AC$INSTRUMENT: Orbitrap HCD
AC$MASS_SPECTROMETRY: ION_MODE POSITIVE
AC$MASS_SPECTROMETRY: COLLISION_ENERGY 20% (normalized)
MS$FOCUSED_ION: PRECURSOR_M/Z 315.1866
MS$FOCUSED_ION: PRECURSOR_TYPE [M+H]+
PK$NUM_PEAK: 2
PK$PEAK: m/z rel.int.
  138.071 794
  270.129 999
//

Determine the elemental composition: C19H23FN2O. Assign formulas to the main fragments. 270.129 C17H17FNO+, 138.071 C8H9FN+. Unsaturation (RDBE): 9. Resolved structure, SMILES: CN(C)C(CNC(=O)CCc1ccccc1)c1ccc(F)cc1.
